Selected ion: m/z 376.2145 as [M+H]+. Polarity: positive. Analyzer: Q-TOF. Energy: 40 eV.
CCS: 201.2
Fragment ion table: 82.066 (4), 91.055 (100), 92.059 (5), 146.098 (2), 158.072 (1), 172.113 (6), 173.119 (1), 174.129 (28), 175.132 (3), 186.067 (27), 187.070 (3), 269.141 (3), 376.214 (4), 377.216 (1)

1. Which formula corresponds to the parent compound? C22H25N5O
2. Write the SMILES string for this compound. O=C(NC1CCN(Cc2ccccc2)CC1)c1ccc(Cn2cncn2)cc1
